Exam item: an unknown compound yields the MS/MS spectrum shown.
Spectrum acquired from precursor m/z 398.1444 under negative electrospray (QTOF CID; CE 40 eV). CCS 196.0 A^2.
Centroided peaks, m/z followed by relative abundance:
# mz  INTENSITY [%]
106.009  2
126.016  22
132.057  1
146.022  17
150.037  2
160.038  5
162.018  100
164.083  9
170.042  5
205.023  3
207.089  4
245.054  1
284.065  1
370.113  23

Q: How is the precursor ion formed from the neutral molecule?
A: [M-H]-
Q: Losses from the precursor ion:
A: C2H4 (ethylene) to 370.113
Q: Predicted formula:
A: C17H20F3N5O3
Q: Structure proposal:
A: CCOc1nc(C(F)(F)F)ccc1C(=O)NC1CCc2nc(COC)nn2C1
